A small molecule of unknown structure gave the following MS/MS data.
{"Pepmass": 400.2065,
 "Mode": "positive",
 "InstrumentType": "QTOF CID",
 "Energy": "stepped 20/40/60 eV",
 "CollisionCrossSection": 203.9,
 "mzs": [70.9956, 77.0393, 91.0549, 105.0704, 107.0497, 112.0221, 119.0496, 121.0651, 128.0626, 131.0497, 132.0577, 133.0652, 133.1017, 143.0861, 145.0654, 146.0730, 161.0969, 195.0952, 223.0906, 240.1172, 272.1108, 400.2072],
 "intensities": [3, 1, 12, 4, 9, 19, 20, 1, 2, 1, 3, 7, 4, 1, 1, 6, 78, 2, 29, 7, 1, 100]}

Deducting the [M+H]+ adduct from the precursor gives 400.2065 - 1.0073 = 399.1992 Da.
Elemental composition C22H29N3O2S (+2.9 ppm, RDBE 10), picked from 76 formulas within 10 ppm.
Observed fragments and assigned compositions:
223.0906 C11H15N2OS+, loss of C11H15NO
161.0969 C11H13O+, loss of C11H17N3OS
119.0496 C8H7O+, loss of C14H23N3OS
112.0221 C5H6NS+, loss of C17H24N2O2
91.0549 C7H7+, loss of C15H23N3O2S; benzyl/tropylium
The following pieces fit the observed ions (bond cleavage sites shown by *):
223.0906 *C(=O)C1CCN(Cc2csc(C)n2)CC1
161.0969 *C1CC(C)(C)Oc2ccccc21
112.0221 *Cc1csc(C)n1
The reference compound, Cc1nc(CN2CCC(C(=O)NC3CC(C)(C)Oc4ccccc43)CC2)cs1, has the formula C22H29N3O2S.
